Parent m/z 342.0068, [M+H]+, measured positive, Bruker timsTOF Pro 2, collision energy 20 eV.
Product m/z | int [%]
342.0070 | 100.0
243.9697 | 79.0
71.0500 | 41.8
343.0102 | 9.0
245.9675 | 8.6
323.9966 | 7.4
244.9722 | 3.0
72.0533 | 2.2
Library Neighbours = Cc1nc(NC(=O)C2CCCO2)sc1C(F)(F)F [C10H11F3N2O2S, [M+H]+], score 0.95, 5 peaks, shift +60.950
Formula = C10H11BrF3N3O2
Fragments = 323.9966 C10H10BrF3N3O+; 243.9697 C5H6BrF3N3+; 71.0500 C4H7O+
Neutral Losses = H2O (water) to 323.9966
Smiles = O=C(Nc1nn(CC(F)(F)F)cc1Br)C1CCCO1
